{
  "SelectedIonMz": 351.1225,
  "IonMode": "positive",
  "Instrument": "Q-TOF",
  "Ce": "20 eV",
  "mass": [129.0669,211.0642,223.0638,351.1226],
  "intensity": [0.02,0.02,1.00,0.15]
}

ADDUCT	[M+H]+
NEUTRAL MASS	350.1146
FORMULA	C16H19ClN4O3
GROUPS	lactam; methoxy; aniline nitrogen; benzene ring; aryl chloride
SMILES	COCCc1noc(CNc2cc(N3CCCC3=O)ccc2Cl)n1
